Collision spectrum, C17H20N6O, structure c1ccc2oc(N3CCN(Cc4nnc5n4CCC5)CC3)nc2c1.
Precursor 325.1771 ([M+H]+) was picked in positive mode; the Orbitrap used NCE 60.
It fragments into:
216.113 | 14% <C12H14N3O+>; 187.086 | 4% <C11H11N2O+>; 173.071 | 9% <C10H9N2O+>; 161.071 | 43% <C9H9N2O+>; 135.055 | 26% <C7H7N2O+>; 82.065 | 100% <C5H8N+>;
80.049 | 31% <C5H6N+>; 67.041 | 4% <C4H5N+>; 56.049 | 13% <C3H6N+>; 55.054 | 4% <C4H7+>
